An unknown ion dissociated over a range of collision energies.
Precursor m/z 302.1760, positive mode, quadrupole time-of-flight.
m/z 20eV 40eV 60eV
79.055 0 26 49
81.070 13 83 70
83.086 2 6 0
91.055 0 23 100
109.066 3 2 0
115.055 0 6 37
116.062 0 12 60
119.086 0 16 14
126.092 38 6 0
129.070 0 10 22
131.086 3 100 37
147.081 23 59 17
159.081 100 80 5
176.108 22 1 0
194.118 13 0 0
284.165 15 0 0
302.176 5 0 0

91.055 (C7H7+) becomes the base peak at high energy, while 159.081 (C11H11O+) holds that role at low energy.
Adduct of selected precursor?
[M+H]+
Note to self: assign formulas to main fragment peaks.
284.165 C18H22NO2+; 194.118 C11H16NO2+; 176.108 C11H14NO+; 159.081 C11H11O+; 147.081 C10H11O+; 131.086 C10H11+; 129.070 C10H9+; 126.092 C7H12NO+
Empirical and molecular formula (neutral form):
C18H23NO3
Write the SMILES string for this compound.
Cc1cccc(CC(CNC(=O)C2CC=CCC2)C(=O)O)c1
Known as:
3-[(cyclohex-3-en-1-yl)formamido]-2-[(3-methylphenyl)methyl]propanoic acid
